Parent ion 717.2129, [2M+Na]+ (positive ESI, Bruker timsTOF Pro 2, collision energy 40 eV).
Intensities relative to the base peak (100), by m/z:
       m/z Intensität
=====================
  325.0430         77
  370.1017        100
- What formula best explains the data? C14H19F2N3O3S
